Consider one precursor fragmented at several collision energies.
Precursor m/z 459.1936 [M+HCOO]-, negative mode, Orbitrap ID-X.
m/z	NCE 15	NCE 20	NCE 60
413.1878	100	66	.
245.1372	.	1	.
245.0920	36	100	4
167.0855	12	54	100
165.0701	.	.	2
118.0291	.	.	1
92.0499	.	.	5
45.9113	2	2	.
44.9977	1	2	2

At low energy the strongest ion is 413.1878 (C26H25N2O3-), but at high energy 167.0855 (C13H11-) outgrows it.
{"fragments": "413.1878 C26H25N2O3-, 245.0920 C13H13N2O3-, 167.0855 C13H11-", "formula": "C26H26N2O3", "name": "3-[(diphenylacetyl)amino]-N-(tetrahydro-2-furanylmethyl)benzamide", "smiles": "O=C(NCC1CCCO1)c1cccc(NC(=O)C(c2ccccc2)c2ccccc2)c1"}
